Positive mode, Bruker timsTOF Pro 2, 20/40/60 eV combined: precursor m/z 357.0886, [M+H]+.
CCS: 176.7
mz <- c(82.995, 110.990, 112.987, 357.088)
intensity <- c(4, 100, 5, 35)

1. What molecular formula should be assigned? C16H15F3N2O2S
2. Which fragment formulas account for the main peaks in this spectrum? 110.990 C5H3OS+, 82.995 C4H3S+
3. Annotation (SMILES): O=C(Nc1cc(C(F)(F)F)ccc1N1CCOCC1)c1cccs1
